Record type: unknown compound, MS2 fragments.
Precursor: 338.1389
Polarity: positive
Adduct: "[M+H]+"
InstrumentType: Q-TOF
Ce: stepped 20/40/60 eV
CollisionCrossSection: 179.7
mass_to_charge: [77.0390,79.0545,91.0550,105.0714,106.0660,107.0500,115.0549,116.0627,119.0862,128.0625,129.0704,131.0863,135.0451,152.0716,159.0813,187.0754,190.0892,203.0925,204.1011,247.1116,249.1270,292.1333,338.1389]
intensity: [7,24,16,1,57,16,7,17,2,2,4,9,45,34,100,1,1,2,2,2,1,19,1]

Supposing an [M+H]+ ion, M works out to 338.1389 - 1.0073 = 337.1316 Da.
Formula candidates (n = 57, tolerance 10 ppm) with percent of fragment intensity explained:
C20H19NO4 +0.6 ppm, 98%
C17H20FNO5 -2.8 ppm, 99%
C15H20ClN5O2 +3.2 ppm, 98%
C14H20N5O3P +3.7 ppm, 100%
C13H16FN7O3 +5.2 ppm, 100%
Coverage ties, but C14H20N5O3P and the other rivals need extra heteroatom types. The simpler C20H19NO4 is right (+0.6 ppm; RDBE 12).
Peak-by-peak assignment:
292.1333 C19H18NO2+, loss of formic acid (or H2O + CO) (CH2O2)
159.0813 C11H11O+, loss of C9H9NO3
152.0716 C8H10NO2+, loss of C12H10O2
135.0451 C8H7O2+, loss of C12H13NO2
116.0627 C9H8+, loss of C11H12NO4
106.0660 C7H8N+, loss of C13H12O4
79.0545 C6H7+, loss of C14H13NO4
Explained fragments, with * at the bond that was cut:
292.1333 *C(NC(=O)Cc1coc2c(C)c(C)ccc12)c1ccccc1
159.0813 *Cc1coc2c(C)c(C)ccc12
152.0716 *NC(C(=O)O)c1ccccc1
135.0451 *C(C(=O)O)c1ccccc1
Best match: Cc1ccc2c(CC(=O)NC(C(=O)O)c3ccccc3)coc2c1C [C20H19NO4]
